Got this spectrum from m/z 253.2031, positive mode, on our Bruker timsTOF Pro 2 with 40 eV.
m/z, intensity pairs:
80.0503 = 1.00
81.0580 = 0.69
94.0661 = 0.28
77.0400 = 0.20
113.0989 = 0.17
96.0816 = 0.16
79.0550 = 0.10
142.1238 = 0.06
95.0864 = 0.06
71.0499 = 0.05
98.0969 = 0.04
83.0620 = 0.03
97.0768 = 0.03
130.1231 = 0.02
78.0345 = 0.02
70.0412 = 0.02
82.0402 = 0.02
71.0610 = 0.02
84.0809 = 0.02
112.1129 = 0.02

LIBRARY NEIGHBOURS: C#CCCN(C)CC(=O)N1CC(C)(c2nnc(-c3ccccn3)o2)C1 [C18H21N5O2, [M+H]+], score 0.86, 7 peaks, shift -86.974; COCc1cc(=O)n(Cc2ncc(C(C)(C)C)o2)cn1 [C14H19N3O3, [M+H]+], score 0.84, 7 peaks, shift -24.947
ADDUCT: [M+H]+
NEUTRAL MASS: 252.1950
FORMULA: C13H24N4O
SMILES: CCC(NCc1cn(C(C)C)nn1)C1CCCO1
